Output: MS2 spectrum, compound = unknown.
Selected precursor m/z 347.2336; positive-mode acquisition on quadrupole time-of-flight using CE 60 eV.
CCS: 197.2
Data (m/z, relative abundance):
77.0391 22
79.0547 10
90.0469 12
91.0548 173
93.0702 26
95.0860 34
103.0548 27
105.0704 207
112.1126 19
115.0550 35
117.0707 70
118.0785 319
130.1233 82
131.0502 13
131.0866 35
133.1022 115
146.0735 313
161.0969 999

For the [M+H]+ case the neutral comes to 347.2336 - 1.0073 = 346.2263 Da.
20 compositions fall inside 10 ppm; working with C20H30N2O3 (+2.0 ppm; RDBE 7).
Main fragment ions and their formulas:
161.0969 C11H13O+, loss of C9H18N2O2
146.0735 C10H10O+, loss of C10H21N2O2
133.1022 C10H13+, loss of C10H18N2O3
118.0785 C9H10+, loss of C11H21N2O3
91.0548 C7H7+, loss of C13H24N2O3
Match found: C20H30N2O3 / C(=O)(NCC(=O)N1CCC(CO)C1CC)c1ccc(C(C)(C)C)cc1
